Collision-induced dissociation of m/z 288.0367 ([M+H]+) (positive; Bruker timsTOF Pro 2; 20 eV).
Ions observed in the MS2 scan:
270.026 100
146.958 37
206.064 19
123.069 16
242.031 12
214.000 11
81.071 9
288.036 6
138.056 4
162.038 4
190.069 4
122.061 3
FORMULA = C11H13NO4S2
RDBE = 6
SMILES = O=C(O)C1CC2CCC1N2S(=O)(=O)c1ccsc1
NAME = 7-(thiophene-3-sulfonyl)-7-azabicyclo[2.2.1]heptane-2-carboxylic acid
